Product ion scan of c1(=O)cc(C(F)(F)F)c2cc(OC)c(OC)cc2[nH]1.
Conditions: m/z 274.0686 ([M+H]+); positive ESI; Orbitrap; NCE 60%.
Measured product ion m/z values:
163.0428(5) / 170.0237(8) [C10H4NO2+] / 192.0256(8) [C10H4F2NO+] / 201.0397(8) [C9H6F3NO+] / 212.0320(29) [C10H5F3NO+] / 213.0397(41) [C10H6F3NO+] / 229.0347(8) [C10H6F3NO2+] / 230.0425(93) [C10H7F3NO2+] / 236.0517(67) [C12H8F2NO2+] / 240.0271(5) [C11H5F3NO2+] / 241.0342(9) [C11H6F3NO2+] / 256.0580(22) [C12H9F3NO2+] / 258.0373(100) [C11H7F3NO3+] / 259.0451(9) [C11H8F3NO3+] / 274.0687(36) [C12H11F3NO3+]
